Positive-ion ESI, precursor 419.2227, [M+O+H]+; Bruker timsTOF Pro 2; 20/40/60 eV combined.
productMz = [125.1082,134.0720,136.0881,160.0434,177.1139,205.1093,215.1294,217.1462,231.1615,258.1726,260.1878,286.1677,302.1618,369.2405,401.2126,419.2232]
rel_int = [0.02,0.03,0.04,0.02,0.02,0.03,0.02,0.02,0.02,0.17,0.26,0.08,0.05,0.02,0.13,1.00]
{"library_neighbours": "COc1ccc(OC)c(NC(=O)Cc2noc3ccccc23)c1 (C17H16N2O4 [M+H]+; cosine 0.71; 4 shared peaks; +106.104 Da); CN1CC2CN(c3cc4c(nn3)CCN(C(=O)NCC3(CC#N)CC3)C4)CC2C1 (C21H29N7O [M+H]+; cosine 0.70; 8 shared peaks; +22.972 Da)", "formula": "C20H30N6OS", "neutral_losses": "H2O (water) to 401.2126", "smiles": "CN1CC2CN(c3cc4c(nn3)CCN(C(=O)NCC3CCCS3)C4)CC2C1"}
